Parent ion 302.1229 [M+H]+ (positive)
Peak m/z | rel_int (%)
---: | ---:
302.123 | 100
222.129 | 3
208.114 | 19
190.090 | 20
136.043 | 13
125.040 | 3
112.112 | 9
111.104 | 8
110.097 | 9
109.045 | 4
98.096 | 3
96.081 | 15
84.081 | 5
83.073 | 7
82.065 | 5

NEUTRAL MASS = 301.1148
CANDIDATE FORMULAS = C7H20FN7OS2 (+0.5 ppm), C9H15F4N5O2 (-1.9 ppm), C14H20FNO3S (+2.8 ppm), C12H22F3NS2 (+3.5 ppm), C9H21ClFN5OS (+5.6 ppm); 34 CHNOPSFCl formulas within 10 ppm
FORMULA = C14H20FNO3S
PRECURSOR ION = C14H21FNO3S+
FRAGMENTS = 208.114 C12H15FNO+; 190.090 C8H16NO2S+; 96.081 C6H10N+
GROUPS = sulfone, tertiary amine, benzene ring, piperidine, aryl fluoride
SMILES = CS(=O)(=O)CCN1CCC(Oc2ccc(F)cc2)CC1
INSTRUMENT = Bruker timsTOF Pro 2
COLLISION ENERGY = 20/40/60 eV combined
CCS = 169.9
